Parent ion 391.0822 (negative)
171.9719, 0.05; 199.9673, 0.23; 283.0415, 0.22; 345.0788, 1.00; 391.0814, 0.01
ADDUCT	[M+HCOO]-
CANDIDATE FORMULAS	C8H17Cl2FN8O2 (+1.3 ppm), C15H20Cl2N2O3 (-3.2 ppm), C10H22N2O7S2 (-8.2 ppm); 108 CHNOPSFCl formulas within 10 ppm
FORMULA	C15H20Cl2N2O3
FRAGMENTS	345.0788 C15H19Cl2N2O3-; 283.0415 C13H13Cl2N2O-; 199.9673 C8H4Cl2NO-; 171.9719 C7H4Cl2N-
SMILES	O=C(NCc1ccc(Cl)c(Cl)c1)N1CCCC(OCCO)C1
INSTRUMENT	Bruker timsTOF Pro 2
COLLISION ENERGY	20/40/60 eV combined
CCS	189.6
